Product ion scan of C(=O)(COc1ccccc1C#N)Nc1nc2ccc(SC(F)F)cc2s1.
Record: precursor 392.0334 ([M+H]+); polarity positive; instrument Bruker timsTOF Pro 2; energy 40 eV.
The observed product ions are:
Dominant (> 30 %): [132.0455 180.9897 195.0051 231.9940 233.0008 245.0017]
Intermediate (5–30 %): [102.0346 104.0500 120.0453 183.0052 193.9974 196.0022 233.9893 234.9957 246.9977 258.9808]
Minor (≤ 5 %): [77.0391 160.0405 208.9841 392.0339]
Collision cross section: 185.7
